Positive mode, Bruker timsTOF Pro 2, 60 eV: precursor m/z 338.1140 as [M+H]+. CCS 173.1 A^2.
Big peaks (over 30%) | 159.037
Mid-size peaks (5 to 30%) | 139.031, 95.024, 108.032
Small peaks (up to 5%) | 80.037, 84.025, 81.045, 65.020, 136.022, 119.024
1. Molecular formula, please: C16H17F2N3OS
2. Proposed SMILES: C1N(C(=O)c2ccn(CC(F)F)n2)c2ccccc2SC1(C)C
